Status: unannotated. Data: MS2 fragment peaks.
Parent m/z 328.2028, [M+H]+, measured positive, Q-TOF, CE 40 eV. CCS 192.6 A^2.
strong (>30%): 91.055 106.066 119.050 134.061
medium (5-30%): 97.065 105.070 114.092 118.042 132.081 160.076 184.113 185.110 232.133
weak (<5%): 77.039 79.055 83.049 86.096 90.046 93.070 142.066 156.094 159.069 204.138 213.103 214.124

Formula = C19H25N3O2
Smiles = Cc1cc(C)n(Cc2ccc(C(=O)NC3COCC3(C)C)cc2)n1
Name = 4-[(3,5-dimethyl-1H-pyrazol-1-yl)methyl]-N-(4,4-dimethyloxolan-3-yl)benzamide
